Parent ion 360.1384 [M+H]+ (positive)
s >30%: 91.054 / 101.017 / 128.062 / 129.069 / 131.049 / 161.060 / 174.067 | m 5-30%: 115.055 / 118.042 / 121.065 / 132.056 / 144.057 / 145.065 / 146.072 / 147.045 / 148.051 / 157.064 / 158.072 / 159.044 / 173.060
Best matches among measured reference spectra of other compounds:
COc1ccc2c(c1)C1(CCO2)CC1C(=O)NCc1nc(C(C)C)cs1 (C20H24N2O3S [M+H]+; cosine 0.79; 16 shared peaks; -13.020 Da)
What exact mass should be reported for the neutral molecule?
359.1304
MolecularFormula:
C18H21N3O3S
Peak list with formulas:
161.060 C10H9O2+; 129.069 C10H9+; 128.062 C10H8+; 101.017 C3H5N2S+; 91.054 C7H7+
Structural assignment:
COc1ccc2c(c1)C1(CCO2)CC1C(=O)NC(C)c1nnc(C)s1
Which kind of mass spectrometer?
Bruker timsTOF Pro 2
Energy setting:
60 eV
CCS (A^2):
174.3
